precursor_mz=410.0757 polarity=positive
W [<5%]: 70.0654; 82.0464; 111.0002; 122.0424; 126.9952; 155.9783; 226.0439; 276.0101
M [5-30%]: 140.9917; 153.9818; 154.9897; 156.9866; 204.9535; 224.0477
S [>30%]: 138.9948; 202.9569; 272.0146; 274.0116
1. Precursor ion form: [M+H]+
2. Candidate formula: C15H18ClF2N3O4S
3. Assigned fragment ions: 272.0146 C11H11ClNO3S+, 202.9569 C7H4ClO3S+
4. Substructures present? amide; sulfonamide; benzene ring; pyrrolidine; aryl chloride
5. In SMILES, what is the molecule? c1(C(=O)NCC(=O)NCC(F)F)cc(S(=O)(=O)N2CCCC2)ccc1Cl
6. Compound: 2-{[2-chloro-5-(pyrrolidine-1-sulfonyl)phenyl]formamido}-N-(2,2-difluoroethyl)acetamide
7. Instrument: Bruker timsTOF Pro 2
8. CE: 40 eV
9. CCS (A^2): 198.8
